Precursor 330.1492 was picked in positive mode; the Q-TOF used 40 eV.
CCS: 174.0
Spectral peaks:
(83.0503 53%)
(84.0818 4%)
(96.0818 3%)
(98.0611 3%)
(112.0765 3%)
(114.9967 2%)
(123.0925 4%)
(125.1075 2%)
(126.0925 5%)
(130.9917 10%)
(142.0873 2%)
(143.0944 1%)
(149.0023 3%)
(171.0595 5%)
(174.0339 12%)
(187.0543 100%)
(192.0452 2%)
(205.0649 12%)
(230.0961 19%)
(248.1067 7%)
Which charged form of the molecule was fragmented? [M+H]+. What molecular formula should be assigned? C14H23N3O4S. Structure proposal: CC(C)Cn1cnc(S(=O)(=O)N2CCOCC23CCOC3)c1.
